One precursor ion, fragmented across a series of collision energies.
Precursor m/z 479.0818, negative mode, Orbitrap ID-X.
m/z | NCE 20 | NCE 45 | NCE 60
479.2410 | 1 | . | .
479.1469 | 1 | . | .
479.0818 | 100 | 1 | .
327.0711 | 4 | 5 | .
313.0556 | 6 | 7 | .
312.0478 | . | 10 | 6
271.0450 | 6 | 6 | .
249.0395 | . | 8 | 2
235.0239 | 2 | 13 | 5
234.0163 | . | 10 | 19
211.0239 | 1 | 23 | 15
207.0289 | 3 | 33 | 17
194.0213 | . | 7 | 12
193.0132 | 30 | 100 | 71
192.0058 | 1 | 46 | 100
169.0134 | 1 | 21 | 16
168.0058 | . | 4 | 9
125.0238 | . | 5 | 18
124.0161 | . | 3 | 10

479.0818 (C21H19O13-) dominates at low energy and 192.0058 (C9H4O5-) at high energy.
{"adduct": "[M-H]-", "formula": "C21H20O13", "class": "Benzenoids > Benzene and substituted derivatives", "smiles": "COc1c(O)cc2c(c1O)C1OC(COC(=O)c3cc(O)c(O)c(O)c3)C(O)C(O)C1OC2=O", "name": "11-o-Galloylbergenin", "reported_from": "Peltophorum africanum, Mallotus japonicus and others"}
